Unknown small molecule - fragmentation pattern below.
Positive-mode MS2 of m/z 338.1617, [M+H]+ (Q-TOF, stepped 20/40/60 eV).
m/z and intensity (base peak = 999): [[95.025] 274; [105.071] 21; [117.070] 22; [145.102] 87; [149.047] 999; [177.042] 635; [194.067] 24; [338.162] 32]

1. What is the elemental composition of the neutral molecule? C18H19N5O2
2. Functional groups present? amide; benzene ring; pyrazole
3. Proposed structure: CC1(C)CN(C(=O)Cn2ncn3nccc3c2=O)C1c1ccccc1
